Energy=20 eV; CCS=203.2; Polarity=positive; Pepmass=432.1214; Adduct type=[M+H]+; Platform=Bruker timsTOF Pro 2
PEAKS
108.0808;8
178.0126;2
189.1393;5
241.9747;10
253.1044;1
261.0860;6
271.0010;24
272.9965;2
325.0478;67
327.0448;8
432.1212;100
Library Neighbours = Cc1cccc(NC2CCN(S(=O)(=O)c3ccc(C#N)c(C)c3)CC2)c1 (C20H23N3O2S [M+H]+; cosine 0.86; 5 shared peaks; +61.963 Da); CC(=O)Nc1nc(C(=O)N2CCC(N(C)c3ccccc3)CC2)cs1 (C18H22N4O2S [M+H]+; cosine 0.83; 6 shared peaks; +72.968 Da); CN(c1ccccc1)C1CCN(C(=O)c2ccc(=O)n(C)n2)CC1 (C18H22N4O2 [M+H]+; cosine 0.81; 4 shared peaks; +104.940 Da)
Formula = C21H22FN3O2S2
Precursor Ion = C21H23FN3O2S2+
Fragments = 325.0478 C14H14FN2O2S2+, 241.9747 C9H5FNO2S2+, 108.0808 C7H10N+
Smiles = C1CC(Nc2ccccc2C)CCN1S(=O)(=O)c1csc(-c2ccc(F)cc2)n1
Name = 1-{[2-(4-fluorophenyl)-1,3-thiazol-4-yl]sulfonyl}-N-(2-methylphenyl)piperidin-4-amine
